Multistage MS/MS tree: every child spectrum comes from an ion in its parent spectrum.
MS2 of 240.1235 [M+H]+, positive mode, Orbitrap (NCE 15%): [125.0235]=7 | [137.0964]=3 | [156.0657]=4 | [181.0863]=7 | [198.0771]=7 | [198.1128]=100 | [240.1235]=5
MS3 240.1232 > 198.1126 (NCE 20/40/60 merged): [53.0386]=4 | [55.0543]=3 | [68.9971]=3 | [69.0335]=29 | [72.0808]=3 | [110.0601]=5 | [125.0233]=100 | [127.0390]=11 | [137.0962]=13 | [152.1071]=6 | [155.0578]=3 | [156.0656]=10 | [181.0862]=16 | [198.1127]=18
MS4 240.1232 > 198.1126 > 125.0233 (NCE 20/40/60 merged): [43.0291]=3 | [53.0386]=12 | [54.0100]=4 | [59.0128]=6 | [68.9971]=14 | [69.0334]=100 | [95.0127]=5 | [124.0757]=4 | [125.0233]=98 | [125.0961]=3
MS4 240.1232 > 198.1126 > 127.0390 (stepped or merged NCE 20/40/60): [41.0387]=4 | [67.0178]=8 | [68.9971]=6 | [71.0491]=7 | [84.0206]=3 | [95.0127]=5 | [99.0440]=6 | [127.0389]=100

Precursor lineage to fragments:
C12H18NO4+ -(C2H2O)-> C10H16NO3+ -(C4H11N)-> C6H5O3+
C12H18NO4+ -(C2H2O)-> C10H16NO3+ -(C4H9N)-> C6H7O3+
formula	C12H17NO4
class	Organoheterocyclic compounds > Pyrans > Pyranones and derivatives
smiles	COc1cc(C(NC(C)=O)C(C)C)oc(=O)c1
name	Campyrone C
